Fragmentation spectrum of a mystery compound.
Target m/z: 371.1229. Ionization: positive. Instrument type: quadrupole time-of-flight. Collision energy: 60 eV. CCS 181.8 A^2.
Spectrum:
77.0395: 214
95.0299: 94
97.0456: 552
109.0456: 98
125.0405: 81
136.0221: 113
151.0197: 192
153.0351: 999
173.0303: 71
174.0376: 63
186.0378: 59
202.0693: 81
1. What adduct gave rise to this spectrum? [M+H]+
2. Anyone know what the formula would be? C20H19FN2O2S
3. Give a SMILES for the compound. c1ccc2sc(C3CCN(Cc4ccc(F)cc4C(=O)O)CC3)nc2c1
